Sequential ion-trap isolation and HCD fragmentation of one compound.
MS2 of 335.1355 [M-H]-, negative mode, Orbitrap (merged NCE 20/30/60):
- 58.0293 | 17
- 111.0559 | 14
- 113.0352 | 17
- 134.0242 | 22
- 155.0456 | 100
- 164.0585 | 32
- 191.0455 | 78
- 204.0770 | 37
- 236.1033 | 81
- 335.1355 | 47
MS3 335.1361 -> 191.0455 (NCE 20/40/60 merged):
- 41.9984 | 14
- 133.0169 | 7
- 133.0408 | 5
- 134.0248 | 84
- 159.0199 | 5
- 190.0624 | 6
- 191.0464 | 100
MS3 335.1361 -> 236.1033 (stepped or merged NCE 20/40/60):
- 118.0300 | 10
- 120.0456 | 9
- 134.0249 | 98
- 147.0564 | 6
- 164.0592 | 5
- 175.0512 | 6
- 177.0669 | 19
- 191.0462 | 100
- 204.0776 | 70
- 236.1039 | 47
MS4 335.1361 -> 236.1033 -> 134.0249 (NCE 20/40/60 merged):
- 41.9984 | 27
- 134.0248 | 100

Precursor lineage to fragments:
C15H19N4O5- -(C6H12N2O2)-> C9H7N2O3-
C15H19N4O5- -(C4H5NO2)-> C11H14N3O3-
Molecular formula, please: C15H20N4O5. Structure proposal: CNC(=O)c1ccc(OC)c(NC(=O)CNC(=O)CNC(C)=O)c1.
